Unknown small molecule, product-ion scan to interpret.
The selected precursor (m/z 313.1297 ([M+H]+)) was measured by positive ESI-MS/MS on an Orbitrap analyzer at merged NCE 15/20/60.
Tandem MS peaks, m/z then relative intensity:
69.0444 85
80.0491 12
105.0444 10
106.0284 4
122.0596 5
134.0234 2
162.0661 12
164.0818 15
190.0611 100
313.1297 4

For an [M+H]+ ion, the uncharged species has mass 313.1297 - 1.0073 = 312.1224 Da.
Exam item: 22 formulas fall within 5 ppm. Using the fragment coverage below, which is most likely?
C16H16N4O3 +0.6 ppm, 100%
C9H16N10OS -1.6 ppm, 99%
C13H17FN4O4 -3.1 ppm, 100%
C11H17ClN8O +3.3 ppm, 100%
C10H17N8O2P +3.9 ppm, 100%
Candidate C16H16N4O3 preferred (+0.6 ppm, RDBE 11); candidates such as C13H17FN4O4 achieve the same coverage only with more heteroatom kinds.
Reading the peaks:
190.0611 C9H8N3O2+, loss of C7H9NO
164.0818 C8H10N3O+, loss of C8H7NO2
162.0661 C8H8N3O+, loss of C8H9NO2
122.0596 C7H8NO+, loss of C9H9N3O2
106.0284 C6H4NO+, loss of C10H13N3O2
105.0444 C6H5N2+, loss of C10H12N2O3
80.0491 C5H6N+, loss of C11H11N3O3
69.0444 C3H5N2+, loss of C13H12N2O3
Annotated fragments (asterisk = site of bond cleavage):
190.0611 *C(=O)c1cccn1Cc1noc(C)n1
164.0818 *c1cccn1Cc1noc(C)n1
162.0661 *c1cccn1Cc1noc(C)n1
122.0596 *Nc1ccc(OC)cc1
Record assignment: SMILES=COc1ccc(NC(=O)c2cccn2Cc2noc(C)n2)cc1; formula=C16H16N4O3
